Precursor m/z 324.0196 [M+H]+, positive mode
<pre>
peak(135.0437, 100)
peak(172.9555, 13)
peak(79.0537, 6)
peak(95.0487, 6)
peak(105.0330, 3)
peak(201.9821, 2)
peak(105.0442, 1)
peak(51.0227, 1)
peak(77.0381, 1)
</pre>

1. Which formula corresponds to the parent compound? C15H11Cl2NO3
2. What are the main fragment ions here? 172.9555 C7H3Cl2O+, 135.0437 C8H7O2+, 105.0330 C7H5O+, 95.0487 C6H7O+, 79.0537 C6H7+
3. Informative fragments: 135.0437 = methylenedioxybenzyl or methoxybenzoyl; 105.0330 = benzoyl
4. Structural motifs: amide, benzene ring, aryl chloride
5. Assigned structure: O=C(NCc1ccc2c(c1)OCO2)c1c(Cl)cccc1Cl
6. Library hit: Alda-1
7. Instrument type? Orbitrap ID-X
8. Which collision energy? stepped or merged NCE 15/20/60
